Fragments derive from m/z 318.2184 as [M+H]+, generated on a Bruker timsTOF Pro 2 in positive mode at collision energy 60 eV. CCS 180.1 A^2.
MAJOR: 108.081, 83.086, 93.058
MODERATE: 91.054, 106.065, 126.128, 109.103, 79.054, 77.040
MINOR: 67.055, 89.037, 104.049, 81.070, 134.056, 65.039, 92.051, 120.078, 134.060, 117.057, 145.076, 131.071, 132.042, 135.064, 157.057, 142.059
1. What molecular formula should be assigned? C18H27N3O2
2. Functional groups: amide; primary amine; benzene ring
3. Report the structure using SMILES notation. CNC(=O)c1ccc(C)c(NC(=O)C(N)CC2CCCCC2)c1
4. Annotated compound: 3-(2-amino-3-cyclohexylpropanamido)-N,4-dimethylbenzamide
